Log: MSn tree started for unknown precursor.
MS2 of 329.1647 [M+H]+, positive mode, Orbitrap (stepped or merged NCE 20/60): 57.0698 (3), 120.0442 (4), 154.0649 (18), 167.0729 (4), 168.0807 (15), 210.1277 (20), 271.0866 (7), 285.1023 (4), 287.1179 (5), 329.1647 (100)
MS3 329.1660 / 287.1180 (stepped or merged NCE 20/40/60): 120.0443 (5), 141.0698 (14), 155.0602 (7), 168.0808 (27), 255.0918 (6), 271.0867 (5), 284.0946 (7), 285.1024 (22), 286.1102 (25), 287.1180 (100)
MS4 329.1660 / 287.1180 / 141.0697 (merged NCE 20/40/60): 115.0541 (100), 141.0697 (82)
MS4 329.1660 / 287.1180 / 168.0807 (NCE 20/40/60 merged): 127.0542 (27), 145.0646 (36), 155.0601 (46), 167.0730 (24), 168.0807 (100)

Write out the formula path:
C22H21N2O+, minus C3H6 gives C19H15N2O+
{"formula": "C22H20N2O", "name": "2-isobutyl-3-(1-naphthyl)quinazolin-4(3H)-one", "smiles": "CC(C)Cc1nc2ccccc2c(=O)n1-c1cccc2ccccc12"}
